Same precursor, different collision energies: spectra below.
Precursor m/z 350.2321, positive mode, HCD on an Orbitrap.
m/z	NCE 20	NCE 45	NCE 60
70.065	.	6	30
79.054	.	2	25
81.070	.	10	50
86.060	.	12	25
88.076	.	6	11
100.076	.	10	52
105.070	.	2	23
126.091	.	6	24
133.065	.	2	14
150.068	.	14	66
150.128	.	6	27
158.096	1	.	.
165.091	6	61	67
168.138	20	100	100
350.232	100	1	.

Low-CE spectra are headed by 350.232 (C20H32NO4+); high-CE spectra are headed by 168.138 (C10H18NO+).
1. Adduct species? [M+H]+
2. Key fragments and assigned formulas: 168.138 C10H18NO+, 165.091 C10H13O2+, 150.128 C10H16N+, 150.068 C9H10O2+, 133.065 C9H9O+, 126.091 C7H12NO+, 105.070 C8H9+, 100.076 C5H10NO+
3. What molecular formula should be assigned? C20H31NO4
4. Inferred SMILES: C(Cc1ccc(OC)c(OC)c1)OC1CCCCC1N1CCC(O)C1
5. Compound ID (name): Vernakalant
